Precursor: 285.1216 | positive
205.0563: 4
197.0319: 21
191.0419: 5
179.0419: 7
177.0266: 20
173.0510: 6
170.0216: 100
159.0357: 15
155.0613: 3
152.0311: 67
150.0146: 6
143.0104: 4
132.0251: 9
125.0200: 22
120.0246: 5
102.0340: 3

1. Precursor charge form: [M+H]+
2. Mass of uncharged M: 284.1136
3. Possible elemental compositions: C14H15F3N2O (+2.4 ppm), C10H17N6O2P (-2.6 ppm), C8H17FN4O6 (+3.9 ppm); 32 CHNOPSFCl formulas within 10 ppm
4. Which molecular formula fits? C14H15F3N2O
5. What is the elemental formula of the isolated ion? C14H16F3N2O+
6. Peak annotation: 197.0319 C9H4F3N2+, 179.0419 C9H5F2N2+, 173.0510 C10H6FN2+, 170.0216 C8H3F3N+, 159.0357 C9H4FN2+, 152.0311 C8H4F2N+, 150.0146 C8H2F2N+, 125.0200 C7H3F2+
7. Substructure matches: alcohol; aniline nitrogen; nitrile; benzene ring; piperidine; trifluoromethyl
8. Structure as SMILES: c1c(C#N)ccc(C(F)(F)F)c1N1CCC(C)C(O)C1
9. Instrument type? Bruker timsTOF Pro 2
10. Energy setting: 60 eV
11. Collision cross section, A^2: 159.4
